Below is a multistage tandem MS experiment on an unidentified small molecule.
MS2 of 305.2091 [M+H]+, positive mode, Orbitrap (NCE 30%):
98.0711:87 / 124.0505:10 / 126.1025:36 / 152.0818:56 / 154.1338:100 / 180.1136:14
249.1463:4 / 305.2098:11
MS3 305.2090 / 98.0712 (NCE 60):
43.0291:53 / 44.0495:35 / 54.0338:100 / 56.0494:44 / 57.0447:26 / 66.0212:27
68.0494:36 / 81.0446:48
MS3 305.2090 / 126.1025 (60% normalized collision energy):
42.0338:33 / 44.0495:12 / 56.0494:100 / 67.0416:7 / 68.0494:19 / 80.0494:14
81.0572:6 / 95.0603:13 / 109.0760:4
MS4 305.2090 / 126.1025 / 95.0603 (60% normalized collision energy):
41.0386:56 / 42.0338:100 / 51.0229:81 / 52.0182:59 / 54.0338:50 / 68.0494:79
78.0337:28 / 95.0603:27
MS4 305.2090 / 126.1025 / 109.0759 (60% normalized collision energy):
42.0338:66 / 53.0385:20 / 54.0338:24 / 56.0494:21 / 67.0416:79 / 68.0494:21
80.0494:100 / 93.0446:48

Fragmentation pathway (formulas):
C15H25N6O+, minus C11H17N3O gives C4H8N3+
C15H25N6O+, minus C9H13N3O gives C6H12N3+, minus CH5N gives C5H7N2+
C15H25N6O+, minus C9H13N3O gives C6H12N3+, minus H3N gives C6H9N2+
Empirical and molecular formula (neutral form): C15H24N6O
Which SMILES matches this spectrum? c1(C)c(NC(=O)Nc2cc(C)n(C(C)CC)n2)c(C)nn1C
